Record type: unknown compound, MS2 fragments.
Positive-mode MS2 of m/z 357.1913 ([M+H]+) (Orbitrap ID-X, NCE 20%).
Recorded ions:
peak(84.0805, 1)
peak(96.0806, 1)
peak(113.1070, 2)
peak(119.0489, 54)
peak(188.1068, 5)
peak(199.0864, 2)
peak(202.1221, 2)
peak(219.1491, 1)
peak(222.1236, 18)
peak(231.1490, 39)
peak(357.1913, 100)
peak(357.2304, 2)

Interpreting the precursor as [M+H]+ gives M = 357.1913 - 1.0073, i.e. 356.1840 Da.
For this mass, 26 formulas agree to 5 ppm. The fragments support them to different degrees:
C14H25ClN8O +0.1 ppm, 98%
C13H25N8O2P +0.6 ppm, 98%
C12H21FN10O2 +2.0 ppm, 98%
C19H24N4O3 -2.3 ppm, 100%
The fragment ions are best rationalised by C19H24N4O3 (delta -2.3 ppm, RDBE 10).
Consistent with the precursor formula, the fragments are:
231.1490 C14H19N2O+, loss of C5H6N2O2
222.1236 C11H16N3O2+, loss of C8H9NO
188.1068 C12H14NO+, loss of C7H11N3O2
119.0489 C8H7O+, loss of C11H18N4O2
For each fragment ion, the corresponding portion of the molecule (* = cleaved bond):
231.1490 *CN1CCC(NC(=O)c2ccccc2C)CC1
222.1236 *C1CCN(CC(=O)Nc2cc(C)on2)CC1
119.0489 *C(=O)c1ccccc1C
Which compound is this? 2-methyl-N-(1-{[(5-methyl-1,2-oxazol-3-yl)carbamoyl]methyl}piperidin-4-yl)benzamide, C19H24N4O3, SMILES Cc1cc(NC(=O)CN2CCC(NC(=O)c3ccccc3C)CC2)no1.
